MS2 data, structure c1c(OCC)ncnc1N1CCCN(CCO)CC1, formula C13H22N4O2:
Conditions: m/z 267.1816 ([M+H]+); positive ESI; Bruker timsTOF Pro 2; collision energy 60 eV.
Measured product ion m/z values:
68.014; 45% / 70.065; 8% C4H8N+ / 80.051; 7% C5H6N+ / 94.029; 23% C5H4NO+ / 95.024; 21% C4H3N2O+ /
96.046; 11% C5H6NO+ / 97.076; 7% C5H9N2+ / 100.075; 13% C5H10NO+ / 102.093; 18% C5H12NO+ / 108.047; 8% C6H6NO+ /
110.071; 14% C5H8N3+ / 111.056; 27% C5H7N2O+ / 123.055; 11% C6H7N2O+ / 123.094; 8% C7H11N2+ / 124.051; 100% C5H6N3O+ /
124.087; 38% C6H10N3+ / 125.072; 69% C6H9N2O+ / 138.066; 13% C6H8N3O+ / 150.065; 8% / 152.082; 50% C7H10N3O+
